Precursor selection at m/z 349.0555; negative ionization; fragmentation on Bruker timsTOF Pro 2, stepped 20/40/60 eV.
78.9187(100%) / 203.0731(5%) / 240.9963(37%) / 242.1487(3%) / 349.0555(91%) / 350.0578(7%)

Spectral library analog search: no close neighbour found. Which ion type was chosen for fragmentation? [M-H]-. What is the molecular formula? C16H19BrN2O2. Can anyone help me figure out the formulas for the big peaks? 240.9963 C9H10BrN2O-; 78.9187 Br-. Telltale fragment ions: 78.9187 = bromide. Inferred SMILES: CN(CC(=O)Nc1ccccc1Br)C(=O)C1CC=CCC1.
